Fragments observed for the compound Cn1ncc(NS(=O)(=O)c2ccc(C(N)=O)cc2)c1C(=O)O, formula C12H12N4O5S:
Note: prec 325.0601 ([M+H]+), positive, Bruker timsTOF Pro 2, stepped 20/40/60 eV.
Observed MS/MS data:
(123.044, 9) / (124.051, 7) (C5H6N3O+) / (141.054, 100) / (200.082, 7) / (226.062, 19) / (243.089, 6) / (307.049, 17) (C12H11N4O4S+) / (308.033, 5) (C12H10N3O5S+)
